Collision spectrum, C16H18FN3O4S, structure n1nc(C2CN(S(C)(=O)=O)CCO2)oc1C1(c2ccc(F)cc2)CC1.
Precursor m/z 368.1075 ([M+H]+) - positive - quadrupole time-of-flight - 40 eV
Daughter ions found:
strong (>30%): 84.045 [C4H6NO+] 135.061 [C9H8F+] 150.023 [C4H8NO3S+] 164.038 [C5H10NO3S+] 205.078 [C11H10FN2O+]
medium (5-30%): 72.045 [C3H6NO+] 121.032 [C4H9O2S+] 121.046 [C8H6F+] 133.045 [C9H6F+] 147.061 150.072 160.057 177.083 [C10H10FN2+] 178.067 231.094 [C13H12FN2O+] 258.104 [C14H13FN3O+] 289.122 [C15H16FN3O2+] 368.108 [C16H19FN3O4S+]
weak (<5%): 109.044 [C7H6F+] 115.054 [C9H7+]
